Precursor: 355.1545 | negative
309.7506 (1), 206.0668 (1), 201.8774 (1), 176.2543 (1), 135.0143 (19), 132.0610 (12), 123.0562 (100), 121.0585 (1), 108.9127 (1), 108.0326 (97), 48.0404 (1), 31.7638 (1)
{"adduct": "[M+Cl]-", "candidate_formulas": "C16H24N4O3 (+0.8 ppm), C9H24N10OS (-1.3 ppm), C10H25N8O2P (+4.0 ppm); 19 CHNOPSFCl formulas within 10 ppm", "formula": "C16H24N4O3", "smiles": "N1(C2CC(C)N(C(=O)Nc3ccnc(OC)c3)C2)CCOCC1", "instrument": "Bruker timsTOF Pro 2", "collision_energy": "60 eV", "ccs": "262.6"}
